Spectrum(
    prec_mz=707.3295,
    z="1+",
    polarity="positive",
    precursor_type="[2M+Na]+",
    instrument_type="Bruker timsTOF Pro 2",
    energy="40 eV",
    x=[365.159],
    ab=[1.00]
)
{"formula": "C18H22N4O3", "precursor_ion": "C36H44N8NaO6+"}
